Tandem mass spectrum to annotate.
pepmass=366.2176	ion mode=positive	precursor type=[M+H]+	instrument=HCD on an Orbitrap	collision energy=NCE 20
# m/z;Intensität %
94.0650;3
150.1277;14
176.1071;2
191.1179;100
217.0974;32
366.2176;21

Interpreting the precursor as [M+H]+ gives M = 366.2176 - 1.0073, i.e. 365.2103 Da.
Within 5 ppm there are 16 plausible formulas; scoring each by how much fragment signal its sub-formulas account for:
C22H27N3O2 0.0 ppm, 100%
C19H28FN3O3 -3.1 ppm, 100%
C15H24FN9O +4.2 ppm, 79%
Tie-break: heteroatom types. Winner C22H27N3O2 (0.0 ppm, RDBE 11); runner-up C19H28FN3O3 needs more element kinds.
Identify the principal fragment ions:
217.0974 C12H13N2O2+, loss of C10H15N
191.1179 C11H15N2O+, loss of C11H13NO
150.1277 C10H16N+, loss of C12H12N2O2
94.0650 C6H8N+, loss of C16H20N2O2
Solution: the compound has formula C22H27N3O2 and SMILES CC(C)(C)c1ccc(NC(=O)NCC2CC(=O)N(c3ccccc3)C2)cc1.
